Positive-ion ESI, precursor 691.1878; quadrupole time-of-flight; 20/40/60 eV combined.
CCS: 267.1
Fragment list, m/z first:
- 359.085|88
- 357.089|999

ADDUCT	[2M+Na]+
NEUTRAL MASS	334.0987
FORMULA	C16H18N2O4S
